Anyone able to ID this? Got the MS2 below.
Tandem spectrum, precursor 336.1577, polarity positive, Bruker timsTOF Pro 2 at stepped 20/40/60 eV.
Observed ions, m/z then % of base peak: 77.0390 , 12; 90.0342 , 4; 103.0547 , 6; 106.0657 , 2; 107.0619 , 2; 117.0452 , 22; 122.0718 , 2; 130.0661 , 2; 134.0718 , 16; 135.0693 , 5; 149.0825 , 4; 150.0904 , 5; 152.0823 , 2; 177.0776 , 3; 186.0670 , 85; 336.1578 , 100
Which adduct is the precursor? [M+H]+
Top-ranked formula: C17H17N7O
Functional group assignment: amide, aniline nitrogen, benzene ring
Q: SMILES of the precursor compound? Cc1nn(-c2ccccc2)nc1C(=O)N1CCc2nnc(N)cc2C1
